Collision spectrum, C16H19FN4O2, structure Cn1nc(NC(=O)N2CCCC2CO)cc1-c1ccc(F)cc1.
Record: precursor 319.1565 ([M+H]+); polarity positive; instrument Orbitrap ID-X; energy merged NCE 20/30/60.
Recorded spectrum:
|MZ|Int.|
|---|---|
|42.0337|4|
|43.0177|4|
|56.0493|18|
|57.0697|8|
|67.0540|14|
|84.0805|41|
|85.0645|9|
|102.0912|88|
|128.0705|13|
|135.0476|7|
|148.0554|8|
|149.0506|4|
|150.0711|6|
|175.0665|6|
|192.0931|100|
|218.0725|68|
|319.1566|39|
